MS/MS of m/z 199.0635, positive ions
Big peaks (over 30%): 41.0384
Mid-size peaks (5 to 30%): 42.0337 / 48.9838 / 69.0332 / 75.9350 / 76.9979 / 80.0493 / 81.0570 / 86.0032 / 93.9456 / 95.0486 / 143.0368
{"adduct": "[M+H-H2O]+", "candidate_formulas": "C9H13ClN2O2 (+1.1 ppm), C8H13N2O3P (+1.9 ppm), C5H14FN2O4P (-3.4 ppm), C6H14ClFN2O3 (-4.2 ppm), C7H9FN4O3 (+4.3 ppm)", "formula": "C9H13ClN2O2", "fragments": "143.0368 C6H8ClN2+; 80.0493 C5H6N+; 69.0332 C4H5O+; 41.0384 C3H5+", "smiles": "Cc1nn(CC(C)C(=O)O)c(C)c1Cl", "instrument": "Orbitrap ID-X", "collision_energy": "60% (normalized)"}
